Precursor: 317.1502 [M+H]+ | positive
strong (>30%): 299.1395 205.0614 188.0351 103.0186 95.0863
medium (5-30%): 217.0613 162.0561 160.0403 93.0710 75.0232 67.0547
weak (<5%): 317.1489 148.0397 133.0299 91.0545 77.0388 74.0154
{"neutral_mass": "316.1423", "candidate_formulas": "C9H22ClFN6O3 (+1.0 ppm), C17H20N2O4 (+1.9 ppm), C18H16N6 (-2.3 ppm), C13H26ClFO5 (-7.5 ppm), C12H18F2N6O2 (-9.5 ppm); 46 CHNOPSFCl formulas within 10 ppm", "formula": "C17H20N2O4", "rdbe": "9", "groups": "amide, imide, alcohol, benzene ring", "smiles": "CN1C(=O)c2ccc(C(=O)NCC3CCCCC3O)cc2C1=O", "instrument": "Bruker timsTOF Pro 2", "collision_energy": "20/40/60 eV combined", "ccs": "180.7"}
